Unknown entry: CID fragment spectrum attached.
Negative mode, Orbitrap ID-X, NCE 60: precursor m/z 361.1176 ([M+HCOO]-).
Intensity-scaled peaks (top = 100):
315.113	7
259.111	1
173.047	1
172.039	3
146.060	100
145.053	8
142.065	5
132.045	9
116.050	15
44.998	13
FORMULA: C20H16N2O2
NAME: 2-(5-methyl-1,2-benzisoxazol-3-yl)-N-(2-naphthyl)acetamide
SMILES: Cc1ccc2onc(CC(=O)Nc3ccc4ccccc4c3)c2c1
